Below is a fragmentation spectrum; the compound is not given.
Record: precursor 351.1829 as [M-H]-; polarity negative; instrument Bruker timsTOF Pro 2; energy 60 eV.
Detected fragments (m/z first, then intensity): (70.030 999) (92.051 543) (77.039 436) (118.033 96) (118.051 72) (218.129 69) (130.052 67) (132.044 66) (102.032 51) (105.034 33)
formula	C20H24N4O2
smiles	N(C(=O)N1CCC(NC(=O)NCc2ccccc2)CC1)c1ccccc1
